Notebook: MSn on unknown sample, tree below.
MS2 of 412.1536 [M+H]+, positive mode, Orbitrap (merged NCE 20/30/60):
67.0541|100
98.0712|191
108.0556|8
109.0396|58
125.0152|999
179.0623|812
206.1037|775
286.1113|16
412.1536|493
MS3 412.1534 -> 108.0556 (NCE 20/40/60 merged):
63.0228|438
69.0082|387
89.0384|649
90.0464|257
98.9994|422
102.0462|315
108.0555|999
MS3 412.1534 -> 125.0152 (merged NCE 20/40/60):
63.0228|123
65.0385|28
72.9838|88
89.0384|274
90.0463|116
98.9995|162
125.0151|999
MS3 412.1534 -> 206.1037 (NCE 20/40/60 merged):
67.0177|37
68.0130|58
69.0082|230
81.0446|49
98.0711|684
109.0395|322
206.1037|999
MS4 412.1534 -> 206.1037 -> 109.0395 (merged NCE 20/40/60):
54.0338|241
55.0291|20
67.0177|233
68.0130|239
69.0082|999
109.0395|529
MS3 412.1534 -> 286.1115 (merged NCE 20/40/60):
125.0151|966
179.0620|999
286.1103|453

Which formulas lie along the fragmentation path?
C21H23ClN5O2+ -(C16H17ClN2O2)-> C5H6N3+
C21H23ClN5O2+ -(C14H17N5O2)-> C7H6Cl+
C21H23ClN5O2+ -(C12H11ClO)-> C9H12N5O+ -(C4H7N3)-> C5H5N2O+
C21H23ClN5O2+ -(C5H6N2O2)-> C16H17ClN3+
Which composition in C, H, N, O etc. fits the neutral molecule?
C21H22ClN5O2
Annotated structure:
Cc1cc(NC(=O)C2(c3ccc(Cl)cc3)CCCC2)n(-c2nc(=O)cc(C)[nH]2)n1
